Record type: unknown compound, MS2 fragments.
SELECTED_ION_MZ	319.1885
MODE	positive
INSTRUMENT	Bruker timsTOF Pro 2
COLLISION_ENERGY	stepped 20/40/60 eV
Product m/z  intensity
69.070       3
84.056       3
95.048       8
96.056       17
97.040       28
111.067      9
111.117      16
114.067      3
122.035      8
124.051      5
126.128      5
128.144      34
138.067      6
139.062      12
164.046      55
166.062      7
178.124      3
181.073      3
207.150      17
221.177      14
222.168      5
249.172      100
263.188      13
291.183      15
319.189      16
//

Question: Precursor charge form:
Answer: [M+H]+
Question: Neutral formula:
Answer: C15H22N6O2
Question: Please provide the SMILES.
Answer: C1CCCC(C)(CNC(=O)c2cn(Cc3noc(C)n3)nn2)C1
Question: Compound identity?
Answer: 1-[(5-methyl-1,2,4-oxadiazol-3-yl)methyl]-N-[(1-methylcyclohexyl)methyl]-1H-1,2,3-triazole-4-carboxamide
